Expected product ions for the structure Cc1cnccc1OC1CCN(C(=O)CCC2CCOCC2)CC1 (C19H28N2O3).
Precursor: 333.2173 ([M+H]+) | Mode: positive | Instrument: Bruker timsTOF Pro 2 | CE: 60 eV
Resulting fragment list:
77.0392:3 [C6H5+]; 79.0550:3 [C6H7+]; 82.0654:3 [C5H8N+]; 84.0814:11 [C5H10N+]; 93.0703:3 [C7H9+]; 95.0860:6 [C7H11+]; 97.0656:2 [C6H9O+]; 108.0449:3 [C6H6NO+]; 109.0525:2 [C6H7NO+]; 110.0605:100 [C6H8NO+]
Collision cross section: 188.8
